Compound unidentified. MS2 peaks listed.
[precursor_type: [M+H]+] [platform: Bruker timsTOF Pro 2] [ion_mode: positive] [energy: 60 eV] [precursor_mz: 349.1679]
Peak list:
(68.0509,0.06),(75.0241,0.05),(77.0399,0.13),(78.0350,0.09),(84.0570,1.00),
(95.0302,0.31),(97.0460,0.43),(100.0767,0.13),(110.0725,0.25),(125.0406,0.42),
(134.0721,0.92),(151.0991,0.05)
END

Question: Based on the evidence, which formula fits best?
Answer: C17H21FN4O3
Question: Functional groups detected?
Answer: amide; methoxy; benzene ring; pyrrolidine; aryl fluoride
Question: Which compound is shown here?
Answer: 3-(2-fluorophenoxy)-1-[(2S,4R)-4-methoxy-2-(3-methyl-1H-1,2,4-triazol-5-yl)pyrrolidin-1-yl]propan-1-one
Question: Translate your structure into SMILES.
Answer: COC1CC(c2nc(C)n[nH]2)N(C(=O)CCOc2ccccc2F)C1
